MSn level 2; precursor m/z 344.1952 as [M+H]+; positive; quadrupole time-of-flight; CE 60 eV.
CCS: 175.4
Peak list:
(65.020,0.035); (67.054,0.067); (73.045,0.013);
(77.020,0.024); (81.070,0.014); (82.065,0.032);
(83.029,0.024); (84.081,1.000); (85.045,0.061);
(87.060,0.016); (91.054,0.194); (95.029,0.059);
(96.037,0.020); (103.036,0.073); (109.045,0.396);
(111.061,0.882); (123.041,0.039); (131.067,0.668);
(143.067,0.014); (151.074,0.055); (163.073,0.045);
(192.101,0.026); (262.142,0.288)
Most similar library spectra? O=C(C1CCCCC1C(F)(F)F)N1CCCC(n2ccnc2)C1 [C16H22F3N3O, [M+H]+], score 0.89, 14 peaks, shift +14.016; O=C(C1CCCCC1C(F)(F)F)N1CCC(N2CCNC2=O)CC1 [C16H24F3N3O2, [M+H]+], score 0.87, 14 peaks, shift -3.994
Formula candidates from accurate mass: C12H22FN9O2 (-0.4 ppm), C17H24F3N3O (+2.3 ppm), C13H31FN3O2PS (+6.0 ppm), C12H31ClN5O2P (-7.2 ppm); 36 CHNOPSFCl formulas within 10 ppm
Formula: C17H24F3N3O
Assign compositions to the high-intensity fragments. 262.142 C13H19F3NO+; 131.067 C7H9F2+; 111.061 C7H8F+; 109.045 C7H6F+; 84.081 C5H10N+
Report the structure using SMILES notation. Cc1cnn(CC2CCCN2C(=O)C2CCCCC2C(F)(F)F)c1
